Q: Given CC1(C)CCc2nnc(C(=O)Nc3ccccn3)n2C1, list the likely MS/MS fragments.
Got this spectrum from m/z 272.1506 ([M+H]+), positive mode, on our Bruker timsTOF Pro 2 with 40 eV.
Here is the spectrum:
78.0339 28, 82.0402 3, 96.0560 24, 110.0719 25, 121.0402 100, 152.1189 67
